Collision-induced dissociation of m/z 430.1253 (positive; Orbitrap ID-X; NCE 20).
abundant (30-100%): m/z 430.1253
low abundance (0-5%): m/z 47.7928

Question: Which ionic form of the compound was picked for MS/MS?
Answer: [M+H]+
Question: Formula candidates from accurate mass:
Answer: C9H21ClF4N9O2P (-0.1 ppm), C21H23N3O3S2 (-0.1 ppm), C15H26Cl2FN5O2S (+2.8 ppm), C22H24NO4PS (+3.9 ppm); 111 CHNOPSFCl formulas within 5 ppm
Question: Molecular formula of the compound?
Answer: C21H23N3O3S2
Question: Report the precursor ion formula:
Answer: C21H24N3O3S2+
Question: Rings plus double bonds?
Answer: 12
